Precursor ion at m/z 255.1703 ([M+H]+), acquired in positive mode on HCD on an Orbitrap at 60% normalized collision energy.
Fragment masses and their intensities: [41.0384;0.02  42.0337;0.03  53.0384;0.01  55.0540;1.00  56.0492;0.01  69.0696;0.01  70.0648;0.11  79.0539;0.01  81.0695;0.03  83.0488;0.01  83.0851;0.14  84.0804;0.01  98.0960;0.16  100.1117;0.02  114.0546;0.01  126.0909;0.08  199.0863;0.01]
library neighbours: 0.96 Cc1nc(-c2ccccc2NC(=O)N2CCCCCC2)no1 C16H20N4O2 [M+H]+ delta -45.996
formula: C13H22N2O3
fragments: 126.0909 C7H12NO+, 98.0960 C6H12N+, 83.0851 C6H11+, 70.0648 C4H8N+, 55.0540 C4H7+
smiles: CC1CCCCN1C(=O)N(CCC(=O)O)C1CC1
